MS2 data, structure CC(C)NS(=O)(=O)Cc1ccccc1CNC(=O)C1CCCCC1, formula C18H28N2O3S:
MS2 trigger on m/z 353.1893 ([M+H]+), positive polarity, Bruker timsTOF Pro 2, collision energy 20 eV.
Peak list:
- High [above 30% of base peak]: 230.155 [C15H20NO+]	120.081 [C8H10N+]
- Mid [5-30%]: 353.190 [C18H29N2O3S+]	243.117 [C11H19N2O2S+]	184.043 [C8H10NO2S+]	83.086 [C6H11+]
- Low [below 5%]: 289.228
Collision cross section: 184.5
